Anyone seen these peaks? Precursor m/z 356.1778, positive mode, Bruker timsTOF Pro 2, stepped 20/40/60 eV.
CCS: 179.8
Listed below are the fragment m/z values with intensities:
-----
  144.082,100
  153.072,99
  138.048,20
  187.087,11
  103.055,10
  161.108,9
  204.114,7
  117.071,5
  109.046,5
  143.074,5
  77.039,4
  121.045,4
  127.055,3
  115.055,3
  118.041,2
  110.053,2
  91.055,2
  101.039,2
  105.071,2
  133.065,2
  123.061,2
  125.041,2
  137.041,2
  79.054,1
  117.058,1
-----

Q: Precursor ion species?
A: [M+H]+
Q: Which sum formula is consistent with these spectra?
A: C20H22FN3O2
Q: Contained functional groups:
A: methoxy, urea, benzene ring, indole, aryl fluoride
Q: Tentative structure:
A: COc1ccc(C(C)NC(=O)NCCc2c[nH]c3ccccc23)cc1F
